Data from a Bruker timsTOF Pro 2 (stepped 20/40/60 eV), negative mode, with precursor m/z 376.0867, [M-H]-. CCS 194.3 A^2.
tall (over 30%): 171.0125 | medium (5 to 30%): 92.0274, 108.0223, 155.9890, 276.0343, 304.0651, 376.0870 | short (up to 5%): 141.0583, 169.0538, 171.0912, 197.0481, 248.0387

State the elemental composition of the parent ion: C18H18NO6S-
Major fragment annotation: 304.0651 C15H14NO4S-; 171.0125 C7H7O3S-; 155.9890 C6H4O3S-; 108.0223 C6H4O2-; 92.0274 C6H4O-
Can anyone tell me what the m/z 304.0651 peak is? C15H14NO4S-
Which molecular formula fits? C18H19NO6S
What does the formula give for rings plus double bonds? 10
SMILES: CC(Oc1ccc(S(C)(=O)=O)cc1)C(=O)Nc1ccc2c(c1)OCCO2
Compound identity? N-(2,3-dihydro-1,4-benzodioxin-6-yl)-2-(4-methanesulfonylphenoxy)propanamide
